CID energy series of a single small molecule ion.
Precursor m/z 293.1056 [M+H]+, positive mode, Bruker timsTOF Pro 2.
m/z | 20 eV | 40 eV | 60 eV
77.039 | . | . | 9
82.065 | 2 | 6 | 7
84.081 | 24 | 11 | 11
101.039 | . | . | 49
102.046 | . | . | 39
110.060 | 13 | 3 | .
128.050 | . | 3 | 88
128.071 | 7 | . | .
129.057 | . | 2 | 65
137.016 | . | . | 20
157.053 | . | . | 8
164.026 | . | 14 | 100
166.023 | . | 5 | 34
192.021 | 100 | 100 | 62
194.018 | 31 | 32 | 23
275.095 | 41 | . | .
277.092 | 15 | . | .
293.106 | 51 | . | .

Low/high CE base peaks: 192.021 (C10H7ClNO+) / 164.026 (C9H7ClN+).
formula	C15H17ClN2O2
smiles	Cc1[nH]c2ccc(Cl)cc2c1C(=O)N1CCC(C)(O)C1
